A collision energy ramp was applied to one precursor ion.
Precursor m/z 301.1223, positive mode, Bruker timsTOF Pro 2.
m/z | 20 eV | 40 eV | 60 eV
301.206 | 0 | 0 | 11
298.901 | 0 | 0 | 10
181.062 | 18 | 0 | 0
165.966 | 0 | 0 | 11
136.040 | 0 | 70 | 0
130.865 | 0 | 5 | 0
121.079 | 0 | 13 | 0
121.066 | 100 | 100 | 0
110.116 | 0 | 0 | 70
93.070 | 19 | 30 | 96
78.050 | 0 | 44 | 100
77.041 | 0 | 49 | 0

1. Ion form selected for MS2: [M+H]+
2. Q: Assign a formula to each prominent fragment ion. 136.040 C7H6NO2+, 121.066 C8H9O+, 93.070 C7H9+
3. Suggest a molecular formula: C13H20N2O4S
4. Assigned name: 2-methanesulfonamido-2-methyl-N-(4,5,6,7-tetrahydro-1-benzofuran-4-yl)propanamide
5. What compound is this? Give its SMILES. CC(C)(NS(C)(=O)=O)C(=O)NC1CCCc2occc21
